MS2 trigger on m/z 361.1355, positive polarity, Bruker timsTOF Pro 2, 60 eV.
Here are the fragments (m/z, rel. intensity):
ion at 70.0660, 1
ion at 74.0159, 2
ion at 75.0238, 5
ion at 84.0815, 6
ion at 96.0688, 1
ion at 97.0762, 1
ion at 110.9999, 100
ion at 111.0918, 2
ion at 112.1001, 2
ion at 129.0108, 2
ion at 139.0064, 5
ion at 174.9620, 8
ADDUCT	[M+H]+
FORMULA	C16H25ClN2O3S
SMILES	CC1(C)CC(NCCNS(=O)(=O)c2cccc(Cl)c2)C(C)(C)O1
